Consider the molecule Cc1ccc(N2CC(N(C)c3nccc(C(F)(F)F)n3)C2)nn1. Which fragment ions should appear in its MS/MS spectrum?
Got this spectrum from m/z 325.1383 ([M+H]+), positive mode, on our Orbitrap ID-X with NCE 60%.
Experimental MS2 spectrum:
80.0492	10%,
93.0445	8% "C5H5N2+",
95.0601	7% "C5H7N2+",
107.0601	7% "C6H7N2+",
121.0757	13% "C7H9N2+",
148.0866	100% "C8H10N3+",
202.0586	29% "C8H7F3N3+",
216.0744	12% "C9H9F3N3+"
